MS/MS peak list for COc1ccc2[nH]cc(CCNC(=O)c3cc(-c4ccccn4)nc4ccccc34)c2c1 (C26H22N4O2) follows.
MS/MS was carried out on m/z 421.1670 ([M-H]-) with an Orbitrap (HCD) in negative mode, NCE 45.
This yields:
strong (>30%): 41.9980 [CNO-] 205.0760 [C14H9N2-]
medium (5-30%): 145.0525 223.0865 248.0812 [C15H10N3O-] 261.0894 [C16H11N3O-]
